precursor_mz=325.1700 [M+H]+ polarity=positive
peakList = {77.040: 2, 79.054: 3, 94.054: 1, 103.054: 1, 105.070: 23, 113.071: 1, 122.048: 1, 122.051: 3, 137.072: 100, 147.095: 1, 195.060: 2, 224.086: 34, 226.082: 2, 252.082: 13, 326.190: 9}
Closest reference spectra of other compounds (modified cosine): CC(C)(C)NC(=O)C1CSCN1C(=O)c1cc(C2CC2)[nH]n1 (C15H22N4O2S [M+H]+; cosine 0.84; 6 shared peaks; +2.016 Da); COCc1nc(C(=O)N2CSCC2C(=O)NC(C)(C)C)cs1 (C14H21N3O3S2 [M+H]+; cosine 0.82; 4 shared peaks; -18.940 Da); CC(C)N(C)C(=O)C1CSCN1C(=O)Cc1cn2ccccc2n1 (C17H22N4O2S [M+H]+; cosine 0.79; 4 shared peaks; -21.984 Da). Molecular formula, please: C15H24N4O2S. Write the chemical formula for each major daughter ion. 252.082 C11H14N3O2S+, 224.086 C10H14N3OS+, 137.072 C7H9N2O+. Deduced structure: CC(C)c1cc(C(=O)N2CSCC2C(=O)NC(C)(C)C)n[nH]1. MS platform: Bruker timsTOF Pro 2. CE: stepped 20/40/60 eV. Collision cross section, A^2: 178.8.
